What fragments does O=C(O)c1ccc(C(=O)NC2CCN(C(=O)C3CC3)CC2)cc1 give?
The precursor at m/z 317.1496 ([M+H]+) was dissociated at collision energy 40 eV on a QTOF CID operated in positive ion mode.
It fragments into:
mzs: [149.025, 84.082, 249.123, 121.029, 232.098, 166.051, 69.035, 93.034]
intensities: [100, 43, 15, 15, 8, 6, 2, 2]
ion: ["C8H5O3+", "C5H10N+", "C13H17N2O3+", "C7H5O2+", "C13H14NO3+", "C8H8NO3+", "C4H5O+", "C6H5O+"]
Ion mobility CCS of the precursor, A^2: 180.4
